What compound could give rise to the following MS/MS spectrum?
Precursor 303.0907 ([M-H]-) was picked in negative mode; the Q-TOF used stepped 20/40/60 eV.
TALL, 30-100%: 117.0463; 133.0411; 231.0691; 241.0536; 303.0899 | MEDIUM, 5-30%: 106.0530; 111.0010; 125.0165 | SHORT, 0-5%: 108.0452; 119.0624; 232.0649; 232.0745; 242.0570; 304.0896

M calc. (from [M-H]-): 303.0907 + 1.0073 = 304.0980 Da
Taking C16H17ClN2O2 from the 54 candidates at 10 ppm (+0.4 ppm error, RDBE 9).
Fragments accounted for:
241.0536 C14H10ClN2-, loss of C2H6O2
231.0691 C13H12ClN2-, loss of C3H4O2
133.0411 C7H5N2O-, loss of C9H11ClO
125.0165 C7H6Cl-, loss of C9H10N2O2
117.0463 C7H5N2-, loss of C9H11ClO2
111.0010 C6H4Cl-, loss of C10H12N2O2
106.0530 C6H6N2-, loss of C10H10ClO2
The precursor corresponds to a C16H17ClN2O2 species with structure CC(O)C(=O)Nc1ccccc1NCc1ccc(Cl)cc1.
